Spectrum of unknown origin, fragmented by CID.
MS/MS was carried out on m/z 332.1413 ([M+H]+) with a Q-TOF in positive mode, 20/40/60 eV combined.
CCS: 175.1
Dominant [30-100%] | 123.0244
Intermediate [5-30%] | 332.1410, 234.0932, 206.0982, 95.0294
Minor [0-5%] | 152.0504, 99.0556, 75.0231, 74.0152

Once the [M+H]+ adduct is accounted for, M = 332.1413 - 1.0073 = 331.1340 Da.
Mass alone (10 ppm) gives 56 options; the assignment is C17H18FN3O3, error +2.4 ppm, RDBE 10.
Peak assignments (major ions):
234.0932 C13H13FNO2+, loss of C4H6N2O
206.0982 C12H13FNO+, loss of C5H6N2O2
123.0244 C7H4FO+, loss of C10H15N3O2
99.0556 C4H7N2O+, loss of C13H12FNO2
95.0294 C6H4F+, loss of C11H15N3O3
75.0231 C6H3+, loss of C11H16FN3O3
Bond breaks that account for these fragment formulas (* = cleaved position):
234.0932 *C(=O)C1CCN(C(=O)c2ccccc2F)CC1
206.0982 *C1CCN(C(=O)c2ccccc2F)CC1
123.0244 *C(=O)c1ccccc1F
99.0556 *Nc1cc(C)on1
Answer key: 1-(2-fluorobenzoyl)-N-(5-methyl-1,2-oxazol-3-yl)piperidine-4-carboxamide (C17H18FN3O3); SMILES Cc1cc(NC(=O)C2CCN(C(=O)c3ccccc3F)CC2)no1
